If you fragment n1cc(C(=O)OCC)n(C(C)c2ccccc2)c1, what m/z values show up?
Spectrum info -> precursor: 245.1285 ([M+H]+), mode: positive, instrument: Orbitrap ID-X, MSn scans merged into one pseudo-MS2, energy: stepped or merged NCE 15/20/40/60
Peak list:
- Big peaks: 95.0238 [C4H3N2O+] 113.0343 [C4H5N2O2+] 141.0655 [C6H9N2O2+]
- Mid-size peaks: 40.0182 67.0289 [C3H3N2+] 68.0129 79.0539 [C6H7+] 105.0695 [C8H9+]
- Small peaks: 51.0228 103.0538 [C8H7+]
